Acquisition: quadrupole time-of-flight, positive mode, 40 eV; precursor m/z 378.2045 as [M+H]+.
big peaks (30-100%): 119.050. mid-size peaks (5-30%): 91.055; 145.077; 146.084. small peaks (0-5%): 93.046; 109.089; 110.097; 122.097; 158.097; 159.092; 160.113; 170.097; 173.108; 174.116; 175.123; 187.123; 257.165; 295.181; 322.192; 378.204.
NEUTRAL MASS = 377.1964
FORMULA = C20H23N7O
PRECURSOR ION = C20H24N7O+
FRAGMENTS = 146.084 C9H10N2+, 119.050 C8H7O+, 91.055 C7H7+
SMILES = Cc1ccccc1C(=O)NCC12CCCC1CN(c1ccc3nnnn3n1)C2
